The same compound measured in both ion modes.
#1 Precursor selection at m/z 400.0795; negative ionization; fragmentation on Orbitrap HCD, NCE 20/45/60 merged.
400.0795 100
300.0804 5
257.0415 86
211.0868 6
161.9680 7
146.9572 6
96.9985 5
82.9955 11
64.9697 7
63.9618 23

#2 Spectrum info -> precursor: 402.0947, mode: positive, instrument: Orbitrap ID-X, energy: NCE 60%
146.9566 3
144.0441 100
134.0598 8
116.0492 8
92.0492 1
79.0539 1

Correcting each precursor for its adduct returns 401.0868 from 400.0795 as [M-H]-, 401.0874 from 402.0947 as [M+H]+.
Formula: C19H19N3O3S2
Fragments: from the [M-H]- precursor, 257.0415 C10H13N2O2S2-; 161.9680 C4H4NO2S2-; 82.9955 C4H3S-; 64.9697 HO2S-; 63.9618 O2S-
Smiles: c1c[nH]c2cc(C(=O)N3CC4CC3CC4NS(=O)(=O)c3cccs3)ccc12
